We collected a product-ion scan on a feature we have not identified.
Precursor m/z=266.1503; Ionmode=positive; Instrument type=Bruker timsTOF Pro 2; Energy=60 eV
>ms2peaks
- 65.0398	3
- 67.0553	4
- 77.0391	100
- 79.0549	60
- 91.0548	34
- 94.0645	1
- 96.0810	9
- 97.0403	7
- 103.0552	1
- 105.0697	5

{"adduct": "[M+H]+", "fragments": "97.0403 C4H5N2O+; 96.0810 C6H10N+; 91.0548 C7H7+; 79.0549 C6H7+; 77.0391 C6H5+", "formula": "C13H19N3O3", "rdbe": "6", "smiles": "Cc1nonc1CC(=O)N1CCC(O)CC12CCC2", "name": "1-{8-hydroxy-5-azaspiro[3.5]nonan-5-yl}-2-(4-methyl-1,2,5-oxadiazol-3-yl)ethan-1-one"}
